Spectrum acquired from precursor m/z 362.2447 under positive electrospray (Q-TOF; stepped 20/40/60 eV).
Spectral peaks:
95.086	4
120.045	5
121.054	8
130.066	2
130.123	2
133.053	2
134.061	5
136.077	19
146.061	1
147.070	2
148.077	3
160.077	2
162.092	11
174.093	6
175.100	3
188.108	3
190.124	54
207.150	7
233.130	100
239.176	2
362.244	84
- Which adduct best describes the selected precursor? [M+H]+
- Give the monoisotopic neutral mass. 361.2365
- Composition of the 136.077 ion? C8H10NO+
- To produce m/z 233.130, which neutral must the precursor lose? C7H15NO
- Determine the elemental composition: C20H31N3O3
- how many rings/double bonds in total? 7
- Groups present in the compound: alcohol; methoxy; aniline nitrogen; urea; benzene ring; piperidine
- What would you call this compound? 1-[(3-hydroxycyclohexyl)methyl]-3-[1-(2-methoxyphenyl)piperidin-4-yl]urea
- Predicted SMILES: COc1ccccc1N1CCC(NC(=O)NCC2CCCC(O)C2)CC1
